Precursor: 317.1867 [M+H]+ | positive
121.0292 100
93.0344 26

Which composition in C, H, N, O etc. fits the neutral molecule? C18H24N2O3. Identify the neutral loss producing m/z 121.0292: C11H20N2O. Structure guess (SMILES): CC(C)=CCOc1cccc(C(=O)N2CC(C)C(C(N)=O)C2)c1. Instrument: Bruker timsTOF Pro 2. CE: 40 eV. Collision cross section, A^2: 182.2.
